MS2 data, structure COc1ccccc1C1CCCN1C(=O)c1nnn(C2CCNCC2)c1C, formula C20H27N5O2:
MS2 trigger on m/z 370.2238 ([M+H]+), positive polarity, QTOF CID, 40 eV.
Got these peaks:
s (30-100%): [84.081 [C5H10N+]	161.096 [C11H13O+]]
m (5-30%): [82.065 [C5H8N+]	136.076 [C8H10NO+]	147.068 [C7H7N4+]	176.108 [C11H14NO+]	179.093 [C8H11N4O+]	190.087 [C11H12NO2+]]
